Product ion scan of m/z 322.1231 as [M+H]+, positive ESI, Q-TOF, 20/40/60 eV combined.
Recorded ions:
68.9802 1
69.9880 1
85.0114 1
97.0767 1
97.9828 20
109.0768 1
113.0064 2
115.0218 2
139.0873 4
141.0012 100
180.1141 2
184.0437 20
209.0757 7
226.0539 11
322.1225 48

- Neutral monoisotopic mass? 321.1147
- The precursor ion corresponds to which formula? C15H20N3O3S+
- Major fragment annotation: 226.0539 C10H12NO3S+; 184.0437 C8H10NO2S+; 141.0012 C6H5O2S+; 139.0873 C7H11N2O+
- Fragment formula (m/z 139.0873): C7H11N2O+
- Precursor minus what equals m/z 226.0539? C5H8N2
- Formula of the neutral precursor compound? C15H19N3O3S
- Ring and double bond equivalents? 8
- Groups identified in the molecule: amide; methoxy; morpholine; thiophene; pyrazole
- Putative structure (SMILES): COc1csc(C(=O)N2CCOCC2c2c(C)n[nH]c2C)c1
